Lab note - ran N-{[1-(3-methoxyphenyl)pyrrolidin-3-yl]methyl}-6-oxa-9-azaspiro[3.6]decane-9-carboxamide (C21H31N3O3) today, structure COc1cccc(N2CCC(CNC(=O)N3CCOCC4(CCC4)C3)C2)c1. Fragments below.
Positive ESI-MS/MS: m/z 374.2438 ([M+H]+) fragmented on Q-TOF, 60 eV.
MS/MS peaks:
233.1288   40 "C13H17N2O2+", 190.1201   45, 188.1075   100 "C12H14NO+", 175.0995   25 "C11H13NO+", 162.0920   27 "C10H12NO+", 136.0761   75 "C8H10NO+", 81.0704   39 "C6H9+", 79.0548   27 "C6H7+"
